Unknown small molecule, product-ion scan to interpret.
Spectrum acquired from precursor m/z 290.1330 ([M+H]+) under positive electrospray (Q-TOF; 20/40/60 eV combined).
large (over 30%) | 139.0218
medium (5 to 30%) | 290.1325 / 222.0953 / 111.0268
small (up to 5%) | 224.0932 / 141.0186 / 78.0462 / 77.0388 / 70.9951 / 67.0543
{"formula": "C15H19N3OS", "smiles": "Cc1cc(C(=O)N2CCCC(n3ccnc3)C2)c(C)s1", "name": "1-(2,5-dimethylthiophene-3-carbonyl)-3-(1H-imidazol-1-yl)piperidine"}
